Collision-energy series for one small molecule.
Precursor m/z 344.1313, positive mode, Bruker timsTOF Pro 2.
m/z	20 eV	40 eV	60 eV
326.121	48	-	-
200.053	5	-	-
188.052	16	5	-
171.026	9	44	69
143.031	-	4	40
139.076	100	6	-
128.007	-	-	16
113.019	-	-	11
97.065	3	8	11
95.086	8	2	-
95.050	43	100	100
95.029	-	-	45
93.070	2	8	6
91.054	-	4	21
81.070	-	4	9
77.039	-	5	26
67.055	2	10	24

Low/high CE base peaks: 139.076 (C8H11O2+) / 95.050 (C6H7O+).
1. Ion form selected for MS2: [M+H]+
2. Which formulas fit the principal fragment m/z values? 326.121 C16H18F2NO4+, 188.052 C8H8F2NO2+, 171.026 C8H5F2O2+, 143.031 C7H5F2O+, 139.076 C8H11O2+, 128.007 C6H2F2O+, 113.019 C6H3F2+, 97.065 C6H9O+
3. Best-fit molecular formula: C16H19F2NO5
4. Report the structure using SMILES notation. COc1ccc(F)c(C(=O)NCC(C(=O)O)C2CCOCC2)c1F
